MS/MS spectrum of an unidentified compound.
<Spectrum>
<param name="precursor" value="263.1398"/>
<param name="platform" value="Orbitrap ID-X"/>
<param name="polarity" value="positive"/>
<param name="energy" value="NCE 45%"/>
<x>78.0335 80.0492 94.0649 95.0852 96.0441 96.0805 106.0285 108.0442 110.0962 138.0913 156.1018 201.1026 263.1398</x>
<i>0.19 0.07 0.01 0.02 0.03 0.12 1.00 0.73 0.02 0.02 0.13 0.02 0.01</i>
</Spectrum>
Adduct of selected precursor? [M+H]+. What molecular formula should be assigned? C14H18N2O3. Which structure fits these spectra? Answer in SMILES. O=C(O)CCC1CCCN(C(=O)c2cccnc2)C1.
